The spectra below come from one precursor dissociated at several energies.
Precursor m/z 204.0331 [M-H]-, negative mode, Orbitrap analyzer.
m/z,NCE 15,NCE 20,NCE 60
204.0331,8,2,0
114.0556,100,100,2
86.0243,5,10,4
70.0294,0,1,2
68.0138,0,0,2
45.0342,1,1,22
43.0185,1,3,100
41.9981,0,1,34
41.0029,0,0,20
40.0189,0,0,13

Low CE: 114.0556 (C5H8NO2-) most intense. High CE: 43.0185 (C2H3O-) most intense.
Q: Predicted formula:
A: C7H11NO4S
Q: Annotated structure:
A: C1SCC(C(=O)O)N1C(=O)OCC
